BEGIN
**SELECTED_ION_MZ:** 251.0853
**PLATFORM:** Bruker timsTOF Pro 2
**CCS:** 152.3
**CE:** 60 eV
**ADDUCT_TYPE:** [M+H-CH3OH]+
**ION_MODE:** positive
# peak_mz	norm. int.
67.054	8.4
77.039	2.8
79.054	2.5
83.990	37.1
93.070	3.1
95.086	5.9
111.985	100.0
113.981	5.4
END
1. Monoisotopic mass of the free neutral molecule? 282.1038
2. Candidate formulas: C13H15F5O (-0.2 ppm), C13H18N2O3S (+1.5 ppm), C8H13F3N6O2 (-3.4 ppm), C10H17ClF2N4O (-5.9 ppm), C9H18N2O8 (-7.4 ppm); 30 CHNOPSFCl formulas within 10 ppm
3. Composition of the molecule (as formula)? C13H18N2O3S
4. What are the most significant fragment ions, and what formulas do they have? 111.985 C4H2NOS+, 95.086 C7H11+, 93.070 C7H9+, 83.990 C3H2NS+, 67.054 C5H7+
5. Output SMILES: COC(=O)C1(CNC(=O)c2cscn2)CCCCC1
